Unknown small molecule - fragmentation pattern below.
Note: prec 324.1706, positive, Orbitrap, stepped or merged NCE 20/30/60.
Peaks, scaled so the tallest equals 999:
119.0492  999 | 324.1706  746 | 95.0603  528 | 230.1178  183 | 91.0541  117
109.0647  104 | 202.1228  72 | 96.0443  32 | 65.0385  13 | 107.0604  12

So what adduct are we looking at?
[M+H]+
Formula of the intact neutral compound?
C19H21N3O2
SMILES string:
Cc1ccc(C(=O)N2CCCC(C(=O)Nc3ccncc3)C2)cc1
